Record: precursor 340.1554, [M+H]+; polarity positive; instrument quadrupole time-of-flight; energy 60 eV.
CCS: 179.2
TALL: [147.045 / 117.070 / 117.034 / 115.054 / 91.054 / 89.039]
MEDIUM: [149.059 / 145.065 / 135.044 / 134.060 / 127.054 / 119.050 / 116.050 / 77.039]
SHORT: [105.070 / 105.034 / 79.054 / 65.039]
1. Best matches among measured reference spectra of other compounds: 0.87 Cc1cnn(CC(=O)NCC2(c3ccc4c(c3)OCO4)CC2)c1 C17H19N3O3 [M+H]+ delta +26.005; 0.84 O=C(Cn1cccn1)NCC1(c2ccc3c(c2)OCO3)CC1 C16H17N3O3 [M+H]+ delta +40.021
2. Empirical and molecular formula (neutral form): C20H21NO4
3. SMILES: COCc1ccccc1C(=O)NCC1(c2ccc3c(c2)OCO3)CC1
4. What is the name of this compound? N-{[1-(1,3-dioxaindan-5-yl)cyclopropyl]methyl}-2-(methoxymethyl)benzamide
